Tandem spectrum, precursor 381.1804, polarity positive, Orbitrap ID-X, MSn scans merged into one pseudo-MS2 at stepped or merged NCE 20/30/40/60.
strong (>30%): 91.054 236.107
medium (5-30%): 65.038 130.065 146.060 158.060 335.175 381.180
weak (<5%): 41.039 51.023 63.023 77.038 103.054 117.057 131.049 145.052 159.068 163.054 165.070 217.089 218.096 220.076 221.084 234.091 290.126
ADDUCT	[M+H]+
PRECURSOR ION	C22H25N2O4+
NEUTRAL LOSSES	CH2O2 (formic acid (or H2O + CO)) to 335.175
DIAGNOSTIC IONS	91.054 = benzyl/tropylium
FORMULA	C22H24N2O4
GROUPS	carboxylic acid; amide; benzene ring; indole
SMILES	CC(C)C(NC(=O)Cn1ccc2ccc(OCc3ccccc3)cc21)C(=O)O
